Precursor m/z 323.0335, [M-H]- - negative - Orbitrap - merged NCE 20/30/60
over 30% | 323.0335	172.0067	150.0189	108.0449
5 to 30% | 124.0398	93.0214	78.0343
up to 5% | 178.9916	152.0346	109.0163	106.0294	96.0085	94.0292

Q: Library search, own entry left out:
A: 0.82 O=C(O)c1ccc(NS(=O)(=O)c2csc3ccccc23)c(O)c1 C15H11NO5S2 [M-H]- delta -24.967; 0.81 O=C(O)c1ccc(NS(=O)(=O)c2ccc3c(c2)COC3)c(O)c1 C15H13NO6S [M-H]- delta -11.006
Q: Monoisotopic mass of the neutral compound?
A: 324.0416
Q: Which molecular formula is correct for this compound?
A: C13H12N2O6S
Q: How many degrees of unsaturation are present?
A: 9
Q: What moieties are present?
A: carboxylic acid; phenol; methoxy; aniline nitrogen; sulfonamide; benzene ring; pyridine
Q: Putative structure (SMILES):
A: S(=O)(=O)(Nc1ccc(C(=O)O)cc1O)c1cncc(OC)c1
